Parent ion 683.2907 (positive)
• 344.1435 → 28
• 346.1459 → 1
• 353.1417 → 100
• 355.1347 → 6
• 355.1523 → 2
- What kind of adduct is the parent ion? [2M+Na]+
- Predicted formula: C17H22N4OS
- Assigned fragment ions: 353.1417 C17H22N4NaOS+
- Instrument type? Bruker timsTOF Pro 2
- Energy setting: 20 eV
- Collision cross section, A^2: 256.1
